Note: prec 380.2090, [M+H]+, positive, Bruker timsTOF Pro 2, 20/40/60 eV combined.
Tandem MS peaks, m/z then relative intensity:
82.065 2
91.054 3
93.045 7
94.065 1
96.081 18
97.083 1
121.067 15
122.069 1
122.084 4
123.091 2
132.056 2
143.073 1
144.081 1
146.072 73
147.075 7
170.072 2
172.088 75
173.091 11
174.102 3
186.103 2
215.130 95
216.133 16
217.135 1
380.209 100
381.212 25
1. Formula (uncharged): C21H25N5O2
2. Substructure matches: amide; methoxy; tertiary amine; benzene ring; pyridine; piperidine
3. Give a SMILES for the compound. c1cccn2c(C3CCCN(CC(=O)NCc4cccc(OC)c4)C3)nnc12
